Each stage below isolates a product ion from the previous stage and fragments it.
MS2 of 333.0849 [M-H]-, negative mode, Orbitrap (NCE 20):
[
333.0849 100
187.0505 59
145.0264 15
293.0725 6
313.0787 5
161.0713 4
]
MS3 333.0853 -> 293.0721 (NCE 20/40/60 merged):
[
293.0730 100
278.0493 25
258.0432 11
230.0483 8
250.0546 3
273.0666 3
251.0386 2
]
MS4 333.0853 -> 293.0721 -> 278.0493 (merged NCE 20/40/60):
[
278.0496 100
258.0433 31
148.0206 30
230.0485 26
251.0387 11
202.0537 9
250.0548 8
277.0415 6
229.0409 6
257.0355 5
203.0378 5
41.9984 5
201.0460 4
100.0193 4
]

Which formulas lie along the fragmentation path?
C17H12F3N2O2- -(F2H2)-> C17H10FN2O2- -(CH3)-> C16H7FN2O2-
FORMULA	C17H13F3N2O2
SMILES	c1cccc(C(F)(F)F)c1C(=O)Nc1ccc2c(c1)CC(=O)N2C
